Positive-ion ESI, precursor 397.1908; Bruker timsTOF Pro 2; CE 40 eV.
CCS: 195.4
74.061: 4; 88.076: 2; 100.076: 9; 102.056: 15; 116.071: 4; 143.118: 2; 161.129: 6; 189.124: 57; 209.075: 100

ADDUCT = [M+H]+
FORMULA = C18H28N4O4S
FRAGMENTS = 209.075 C10H13N2OS+; 189.124 C8H17N2O3+; 161.129 C7H17N2O2+; 116.071 C5H10NO2+; 102.056 C4H8NO2+; 100.076 C5H10NO+; 74.061 C3H8NO+
SMILES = CN(CC(=O)O)CC1CN(C(=O)Nc2ncc(C3CCCCC3)s2)CCO1
